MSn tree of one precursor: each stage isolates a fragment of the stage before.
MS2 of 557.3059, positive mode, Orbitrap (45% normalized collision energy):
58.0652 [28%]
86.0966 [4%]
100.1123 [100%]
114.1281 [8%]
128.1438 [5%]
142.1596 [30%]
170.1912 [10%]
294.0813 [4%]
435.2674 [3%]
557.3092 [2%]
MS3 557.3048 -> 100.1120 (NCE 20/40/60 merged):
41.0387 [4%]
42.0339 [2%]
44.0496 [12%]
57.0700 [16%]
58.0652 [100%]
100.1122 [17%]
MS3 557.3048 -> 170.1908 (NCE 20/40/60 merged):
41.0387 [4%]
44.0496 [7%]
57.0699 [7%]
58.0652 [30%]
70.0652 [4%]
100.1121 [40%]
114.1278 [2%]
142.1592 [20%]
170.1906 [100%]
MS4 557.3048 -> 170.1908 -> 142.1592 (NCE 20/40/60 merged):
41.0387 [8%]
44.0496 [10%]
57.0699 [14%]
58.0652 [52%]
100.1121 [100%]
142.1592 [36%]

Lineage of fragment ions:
C31H45N2O5S+ -(C25H31NO5S)-> C6H14N+
C31H45N2O5S+ -(C20H21NO5S)-> C11H24N+ -(C2H4)-> C9H20N+
Which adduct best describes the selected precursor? [M+H]+. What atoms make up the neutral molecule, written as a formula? C31H44N2O5S. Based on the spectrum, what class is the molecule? Organic oxygen compounds > Organooxygen compounds > Carbonyl compounds. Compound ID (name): Dronedarone. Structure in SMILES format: CCCCc1oc2ccc(NS(C)(=O)=O)cc2c1C(=O)c1ccc(OCCCN(CCCC)CCCC)cc1.
